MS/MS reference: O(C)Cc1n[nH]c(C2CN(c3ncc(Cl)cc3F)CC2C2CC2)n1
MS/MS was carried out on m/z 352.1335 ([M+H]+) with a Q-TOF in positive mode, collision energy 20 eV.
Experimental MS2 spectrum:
tall (above 30% of base peak): 352.1337 [C16H20ClFN5O+]
medium (5-30%): 320.1078 [C15H16ClFN5+], 239.0749 [C12H13ClFN2+], 162.1032, 292.1016, 194.1293 [C10H16N3O+]
short (below 5%): 159.0125 [C6H5ClFN2+], 134.0970, 174.1032, 114.0666 [C4H8N3O+], 146.0972
Collision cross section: 179.2
